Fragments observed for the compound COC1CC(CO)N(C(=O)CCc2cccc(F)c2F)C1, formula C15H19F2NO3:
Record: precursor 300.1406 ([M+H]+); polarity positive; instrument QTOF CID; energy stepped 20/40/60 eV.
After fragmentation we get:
• 80.0508; 0.03
• 82.0665; 0.14 <C5H8N+>
• 100.0767; 0.21 <C5H10NO+>
• 101.0395; 0.15
• 114.0922; 0.10 <C6H12NO+>
• 115.0361; 0.03 <C6H5F2+>
• 121.0459; 0.07
• 127.0364; 0.09 <C7H5F2+>
• 132.1029; 1.00 <C6H14NO2+>
• 141.0519; 0.42 <C8H7F2+>
• 282.1315; 0.08 <C15H18F2NO2+>
• 300.1412; 0.58 <C15H20F2NO3+>
Collision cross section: 161.8
